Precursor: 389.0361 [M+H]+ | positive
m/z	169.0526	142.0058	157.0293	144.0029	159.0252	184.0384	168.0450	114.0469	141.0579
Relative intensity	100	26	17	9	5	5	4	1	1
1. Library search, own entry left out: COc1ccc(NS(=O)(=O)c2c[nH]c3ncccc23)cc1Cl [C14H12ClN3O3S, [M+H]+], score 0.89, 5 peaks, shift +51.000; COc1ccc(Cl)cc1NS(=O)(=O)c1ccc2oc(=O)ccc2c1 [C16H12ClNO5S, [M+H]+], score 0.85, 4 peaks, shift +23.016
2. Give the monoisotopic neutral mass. 388.0285
3. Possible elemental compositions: C18H13ClN2O4S (+0.9 ppm), C14H20ClF2O2PS2 (-2.8 ppm), C9H12F4O12 (+6.0 ppm), C18H14Cl2N4S (-7.2 ppm); 233 CHNOPSFCl formulas within 10 ppm
4. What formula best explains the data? C18H13ClN2O4S
5. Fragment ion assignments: 168.0450 C11H6NO+, 142.0058 C6H5ClNO+
6. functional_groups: lactam, methoxy, aniline nitrogen, sulfonamide, benzene ring, aryl chloride
7. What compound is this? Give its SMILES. COc1ccc(NS(=O)(=O)c2ccc3c4c(cccc24)C(=O)N3)cc1Cl
8. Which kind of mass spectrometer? Bruker timsTOF Pro 2
9. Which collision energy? 40 eV
10. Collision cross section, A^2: 185.0
